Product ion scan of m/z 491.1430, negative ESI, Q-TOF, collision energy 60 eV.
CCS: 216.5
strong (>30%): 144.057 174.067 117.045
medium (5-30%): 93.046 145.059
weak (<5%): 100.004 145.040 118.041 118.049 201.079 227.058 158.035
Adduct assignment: [2M-H]-. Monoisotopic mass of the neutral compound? 246.0753. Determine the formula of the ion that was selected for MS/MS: C22H19N8O6-. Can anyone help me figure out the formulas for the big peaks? 174.067 C9H8N3O-; 144.057 C8H6N3-; 100.004 C3H2NO3-. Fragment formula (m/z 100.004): C3H2NO3-. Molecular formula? C11H10N4O3. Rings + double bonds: 9. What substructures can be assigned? carboxylic acid; amide; pyridine; pyrazole. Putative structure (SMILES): O=C(O)CNC(=O)c1cnn(-c2cccnc2)c1.
